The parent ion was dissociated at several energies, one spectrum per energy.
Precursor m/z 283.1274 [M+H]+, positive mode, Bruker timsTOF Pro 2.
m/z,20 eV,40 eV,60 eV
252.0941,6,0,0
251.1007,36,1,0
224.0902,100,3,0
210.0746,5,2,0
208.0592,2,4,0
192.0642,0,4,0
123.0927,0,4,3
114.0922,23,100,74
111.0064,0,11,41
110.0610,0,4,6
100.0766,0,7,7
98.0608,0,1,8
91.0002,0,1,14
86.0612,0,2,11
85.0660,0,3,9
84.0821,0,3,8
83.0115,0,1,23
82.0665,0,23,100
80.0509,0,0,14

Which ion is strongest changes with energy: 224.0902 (C9H13F3NO2+) at the low end, 82.0665 (C5H8N+) at the high end.
1. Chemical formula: C11H17F3N2O3
2. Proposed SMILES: CNC(=O)C1(COC)CCCN1C(=O)CC(F)(F)F
